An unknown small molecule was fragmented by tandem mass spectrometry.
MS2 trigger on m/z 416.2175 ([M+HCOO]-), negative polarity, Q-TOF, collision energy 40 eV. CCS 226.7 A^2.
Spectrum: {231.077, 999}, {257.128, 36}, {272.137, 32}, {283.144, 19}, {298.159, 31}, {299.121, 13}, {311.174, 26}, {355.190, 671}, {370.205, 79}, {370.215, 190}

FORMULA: C21H29N3O3
SMILES: C1CCN(c2cc(NC(=O)C3CCN(C4CC4)CC3)ccc2OC)C(=O)C1
